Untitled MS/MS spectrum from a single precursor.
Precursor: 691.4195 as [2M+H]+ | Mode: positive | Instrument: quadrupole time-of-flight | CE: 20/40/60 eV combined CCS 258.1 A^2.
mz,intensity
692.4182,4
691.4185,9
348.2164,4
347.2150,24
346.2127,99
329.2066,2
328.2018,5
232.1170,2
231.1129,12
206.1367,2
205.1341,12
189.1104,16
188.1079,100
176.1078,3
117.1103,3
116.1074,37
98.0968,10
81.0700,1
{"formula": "C19H27N3O3", "smiles": "O=C(NCc1ccc(N2CCCCC2=O)cc1)NC1CCCCC1O", "name": "3-(2-hydroxycyclohexyl)-1-{[4-(2-oxopiperidin-1-yl)phenyl]methyl}urea"}
